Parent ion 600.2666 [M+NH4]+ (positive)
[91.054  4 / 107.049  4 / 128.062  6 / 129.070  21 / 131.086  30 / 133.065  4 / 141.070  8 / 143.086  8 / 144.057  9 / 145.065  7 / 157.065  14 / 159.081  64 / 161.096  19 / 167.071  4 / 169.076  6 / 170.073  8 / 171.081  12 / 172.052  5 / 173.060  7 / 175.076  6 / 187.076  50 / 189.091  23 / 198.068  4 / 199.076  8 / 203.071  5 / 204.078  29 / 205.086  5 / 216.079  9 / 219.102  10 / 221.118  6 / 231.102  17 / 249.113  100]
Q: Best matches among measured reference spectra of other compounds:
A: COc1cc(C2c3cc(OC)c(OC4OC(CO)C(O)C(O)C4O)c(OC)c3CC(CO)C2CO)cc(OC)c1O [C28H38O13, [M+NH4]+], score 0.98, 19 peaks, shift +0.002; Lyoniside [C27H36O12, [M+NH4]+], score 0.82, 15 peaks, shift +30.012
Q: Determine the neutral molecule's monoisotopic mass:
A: 582.2312
Q: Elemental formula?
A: C28H38O13
Q: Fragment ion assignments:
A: 249.113 C14H17O4+, 187.076 C12H11O2+, 159.081 C11H11O+
Q: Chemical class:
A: Lignans, neolignans and related compounds / Lignan glycosides
Q: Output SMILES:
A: COc1cc(C2c3c(cc(OC)c(O)c3OC)CC(COC3OC(CO)C(O)C(O)C3O)C2CO)cc(OC)c1O
Q: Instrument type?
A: Orbitrap ID-X
Q: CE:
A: NCE 60%
